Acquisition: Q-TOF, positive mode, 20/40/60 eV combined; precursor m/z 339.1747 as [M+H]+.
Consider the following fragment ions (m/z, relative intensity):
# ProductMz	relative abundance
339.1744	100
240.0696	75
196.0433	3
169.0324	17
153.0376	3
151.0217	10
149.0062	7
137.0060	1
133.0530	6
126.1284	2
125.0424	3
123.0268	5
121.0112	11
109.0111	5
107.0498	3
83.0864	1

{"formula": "C17H26N2O3S", "smiles": "CC1(C)CCCN1CCNC(=O)Cc1ccccc1S(C)(=O)=O"}
